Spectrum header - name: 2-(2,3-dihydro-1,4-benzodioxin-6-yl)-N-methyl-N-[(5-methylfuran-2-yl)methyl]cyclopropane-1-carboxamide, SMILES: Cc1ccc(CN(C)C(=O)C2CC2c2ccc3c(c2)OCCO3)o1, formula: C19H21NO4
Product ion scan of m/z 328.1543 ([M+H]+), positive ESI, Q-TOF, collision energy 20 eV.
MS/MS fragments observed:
(95.0494,25)  (165.0558,2)  (175.0762,5)  (203.0708,100)  (234.1134,19)  (246.1131,18)  (328.1551,2)
Ion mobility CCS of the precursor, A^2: 180.0
